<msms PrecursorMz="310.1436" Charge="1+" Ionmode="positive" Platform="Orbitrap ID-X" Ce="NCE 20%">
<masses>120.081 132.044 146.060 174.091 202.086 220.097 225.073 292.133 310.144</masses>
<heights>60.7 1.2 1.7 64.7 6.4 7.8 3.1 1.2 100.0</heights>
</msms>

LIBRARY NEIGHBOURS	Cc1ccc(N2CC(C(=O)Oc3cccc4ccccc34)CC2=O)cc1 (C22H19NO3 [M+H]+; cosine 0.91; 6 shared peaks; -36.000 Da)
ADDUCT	[M+H]+
CANDIDATE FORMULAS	C17H21F2NS (+0.2 ppm), C19H19NO3 (-0.5 ppm), C7H19F4N7S (+1.4 ppm), C14H28ClNS2 (+3.7 ppm); 18 CHNOPSFCl formulas within 5 ppm
FORMULA	C19H19NO3
FRAGMENTS	220.097 C12H14NO3+; 202.086 C12H12NO2+; 174.091 C11H12NO+; 120.081 C8H10N+
SMILES	Cc1ccc(OC(=O)C2CC(=O)N(c3ccc(C)cc3)C2)cc1
NAME	4-methylphenyl 1-(4-methylphenyl)-5-oxopyrrolidine-3-carboxylate
